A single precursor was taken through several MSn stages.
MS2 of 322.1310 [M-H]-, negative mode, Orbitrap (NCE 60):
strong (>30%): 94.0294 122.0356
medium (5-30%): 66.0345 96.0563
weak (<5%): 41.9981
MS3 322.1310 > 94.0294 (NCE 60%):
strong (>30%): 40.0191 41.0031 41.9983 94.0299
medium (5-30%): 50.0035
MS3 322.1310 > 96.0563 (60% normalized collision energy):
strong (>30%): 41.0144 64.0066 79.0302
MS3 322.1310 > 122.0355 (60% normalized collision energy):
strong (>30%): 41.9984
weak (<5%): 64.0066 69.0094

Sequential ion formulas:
C17H16N5O2- -(C12H12N4O)-> C5H4NO-
C17H16N5O2- -(C13H10N2O2)-> C4H6N3-
C17H16N5O2- -(C12H12N2O)-> C5H4N3O-
FORMULA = C17H17N5O2
SMILES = Cc1cn[nH]c1NC(=O)Nc1ccc(Cn2ccccc2=O)cc1
